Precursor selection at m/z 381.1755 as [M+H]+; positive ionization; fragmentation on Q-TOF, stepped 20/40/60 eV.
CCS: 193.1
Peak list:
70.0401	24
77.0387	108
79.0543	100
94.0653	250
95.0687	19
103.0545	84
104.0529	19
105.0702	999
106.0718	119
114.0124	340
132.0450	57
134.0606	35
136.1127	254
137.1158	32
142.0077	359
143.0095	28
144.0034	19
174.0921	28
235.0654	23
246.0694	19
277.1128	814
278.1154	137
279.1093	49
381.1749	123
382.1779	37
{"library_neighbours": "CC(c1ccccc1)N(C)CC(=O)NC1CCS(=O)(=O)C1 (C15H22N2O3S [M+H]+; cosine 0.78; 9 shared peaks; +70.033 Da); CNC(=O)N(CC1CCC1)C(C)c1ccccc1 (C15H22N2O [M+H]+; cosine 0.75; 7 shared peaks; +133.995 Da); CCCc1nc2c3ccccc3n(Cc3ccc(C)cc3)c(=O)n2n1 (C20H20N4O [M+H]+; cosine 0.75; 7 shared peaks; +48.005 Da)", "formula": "C21H24N4OS", "precursor_ion": "C21H25N4OS+", "fragments": "277.1128 C13H17N4OS+; 142.0077 C4H4N3OS+; 136.1127 C9H14N+; 114.0124 C3H4N3S+; 105.0702 C8H9+", "smiles": "c1cccc(C(C)n2cnnc2SCC(=O)N(c2ccccc2)C(C)C)c1"}
